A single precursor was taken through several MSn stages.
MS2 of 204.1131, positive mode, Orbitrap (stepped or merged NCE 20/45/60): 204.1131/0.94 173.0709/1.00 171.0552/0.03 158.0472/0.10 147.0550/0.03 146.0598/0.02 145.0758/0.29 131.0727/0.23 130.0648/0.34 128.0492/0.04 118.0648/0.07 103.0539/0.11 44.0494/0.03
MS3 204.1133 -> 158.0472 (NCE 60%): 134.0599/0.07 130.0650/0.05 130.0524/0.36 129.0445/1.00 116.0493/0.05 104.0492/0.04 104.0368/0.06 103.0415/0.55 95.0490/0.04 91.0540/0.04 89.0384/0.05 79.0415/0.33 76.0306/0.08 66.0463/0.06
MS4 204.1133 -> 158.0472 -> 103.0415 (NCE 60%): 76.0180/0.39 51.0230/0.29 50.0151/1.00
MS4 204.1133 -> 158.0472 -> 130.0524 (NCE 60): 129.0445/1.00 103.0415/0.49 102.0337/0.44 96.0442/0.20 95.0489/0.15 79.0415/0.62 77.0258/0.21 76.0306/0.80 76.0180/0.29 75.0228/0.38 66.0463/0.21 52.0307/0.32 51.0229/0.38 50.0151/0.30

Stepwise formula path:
C11H14N3O+ -(C2H8N)-> C9H6N2O+ -(C2HNO)-> C7H5N+
C11H14N3O+ -(C2H8N)-> C9H6N2O+ -(CO)-> C8H6N2+
Precursor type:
[M+H]+
Deduce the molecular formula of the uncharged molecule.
C11H13N3O
Compound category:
Organoheterocyclic compounds / Benzimidazoles
Structure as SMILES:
CNC1Cc2cccc3[nH]c(=O)n(c23)C1
Exam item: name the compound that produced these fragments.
Sumanirole
